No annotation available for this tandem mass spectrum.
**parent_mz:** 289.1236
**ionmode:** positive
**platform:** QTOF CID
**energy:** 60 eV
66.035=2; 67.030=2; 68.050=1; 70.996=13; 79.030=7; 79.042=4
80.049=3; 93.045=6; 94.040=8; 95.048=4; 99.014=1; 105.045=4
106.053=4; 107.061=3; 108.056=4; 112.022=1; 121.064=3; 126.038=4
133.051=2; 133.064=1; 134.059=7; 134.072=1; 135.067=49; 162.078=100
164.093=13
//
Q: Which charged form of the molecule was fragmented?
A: [M+H]+
Q: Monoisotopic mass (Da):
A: 288.1157
Q: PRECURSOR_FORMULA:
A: C13H17N6S+
Q: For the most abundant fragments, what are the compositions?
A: 164.093 C7H10N5+; 162.078 C7H8N5+; 135.067 C6H7N4+
Q: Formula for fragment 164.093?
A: C7H10N5+
Q: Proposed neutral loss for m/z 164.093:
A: C6H7NS
Q: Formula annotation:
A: C13H16N6S
Q: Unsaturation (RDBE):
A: 9
Q: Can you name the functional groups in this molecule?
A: aniline nitrogen; thiazole
Q: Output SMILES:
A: CCc1nc(CN(C)c2ccc3nc(C)nn3n2)cs1
